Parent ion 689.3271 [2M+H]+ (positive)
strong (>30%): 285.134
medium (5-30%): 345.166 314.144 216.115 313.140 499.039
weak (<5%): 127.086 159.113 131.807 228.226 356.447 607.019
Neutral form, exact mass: 344.1597. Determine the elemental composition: C16H20N6O3. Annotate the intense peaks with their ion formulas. 345.166 C16H21N6O3+, 313.140 C15H17N6O2+, 159.113 C7H15N2O2+, 127.086 C6H11N2O+. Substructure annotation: amide, lactam, methoxy, benzene ring, piperazine. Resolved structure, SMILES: c1cc(-n2cnnn2)ccc1CC(=O)N1CCN(CCOC)C(=O)C1. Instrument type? Bruker timsTOF Pro 2. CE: 40 eV. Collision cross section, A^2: 205.8.
